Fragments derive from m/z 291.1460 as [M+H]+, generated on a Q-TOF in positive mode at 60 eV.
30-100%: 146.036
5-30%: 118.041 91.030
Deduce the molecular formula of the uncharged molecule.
C14H18N4O3
Write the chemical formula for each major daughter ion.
146.036 C7H4N3O+; 118.041 C6H4N3+
Canonical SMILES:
CCOC(=O)C(C)C(C)NC(=O)c1cc2ncccn2n1
